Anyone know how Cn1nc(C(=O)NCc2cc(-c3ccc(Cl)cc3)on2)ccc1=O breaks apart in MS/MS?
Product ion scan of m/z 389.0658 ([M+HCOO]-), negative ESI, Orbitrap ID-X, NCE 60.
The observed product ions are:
178.0050 100
135.9947 98
65.9977 70
44.9976 34
41.0027 5
179.9844 2
